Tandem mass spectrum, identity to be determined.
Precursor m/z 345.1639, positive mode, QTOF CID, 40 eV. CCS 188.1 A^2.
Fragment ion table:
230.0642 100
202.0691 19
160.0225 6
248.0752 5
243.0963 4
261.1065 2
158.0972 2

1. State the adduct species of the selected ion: [M+H]+
2. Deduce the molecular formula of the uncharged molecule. C19H24N2O2S
3. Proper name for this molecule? N-{[1-(hydroxymethyl)cyclopropyl]methyl}-N-methyl-2-[4-(propan-2-yl)phenyl]-1,3-thiazole-4-carboxamide
4. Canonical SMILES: CC(C)c1ccc(-c2nc(C(=O)N(C)CC3(CO)CC3)cs2)cc1
